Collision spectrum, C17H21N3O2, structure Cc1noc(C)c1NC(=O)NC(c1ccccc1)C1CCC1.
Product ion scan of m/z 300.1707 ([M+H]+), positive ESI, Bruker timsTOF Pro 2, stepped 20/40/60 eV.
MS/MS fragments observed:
{"mz_values": [65.039, 67.054, 72.045, 91.054, 145.102, 156.077], "intensity_values": [2, 4, 5, 100, 27, 6]}
